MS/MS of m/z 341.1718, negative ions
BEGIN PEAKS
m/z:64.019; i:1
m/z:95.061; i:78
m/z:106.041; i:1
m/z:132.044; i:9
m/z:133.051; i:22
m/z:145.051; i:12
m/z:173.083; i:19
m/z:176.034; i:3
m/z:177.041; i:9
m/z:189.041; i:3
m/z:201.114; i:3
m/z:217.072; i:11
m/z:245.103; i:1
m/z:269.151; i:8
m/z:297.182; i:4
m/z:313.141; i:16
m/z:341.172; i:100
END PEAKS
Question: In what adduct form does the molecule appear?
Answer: [M-H]-
Question: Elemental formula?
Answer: C17H22N6O2
Question: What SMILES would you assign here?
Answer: CCn1c(NCCCn2nc(C)cc2C)nc2cc(C(=O)O)cnc21
Question: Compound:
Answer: 2-{[3-(3,5-dimethyl-1H-pyrazol-1-yl)propyl]amino}-3-ethyl-3H-imidazo[4,5-b]pyridine-6-carboxylic acid
Question: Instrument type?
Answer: Orbitrap ID-X
Question: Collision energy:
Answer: merged NCE 20/45/60
